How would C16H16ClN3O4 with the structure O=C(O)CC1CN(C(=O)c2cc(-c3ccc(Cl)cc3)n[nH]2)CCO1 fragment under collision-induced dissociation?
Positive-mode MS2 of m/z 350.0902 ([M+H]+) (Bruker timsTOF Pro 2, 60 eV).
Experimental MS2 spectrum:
<peaks>
  111.0005 : 5 C6H4Cl+
  112.0080 : 3 C6H5Cl+
  114.0470 : 5
  123.0005 : 10
  149.0161 : 15
  150.0111 : 100
  177.0224 : 9 C9H6ClN2+
  205.0172 : 57 C10H6ClN2O+
</peaks>
Ion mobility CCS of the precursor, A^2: 180.1
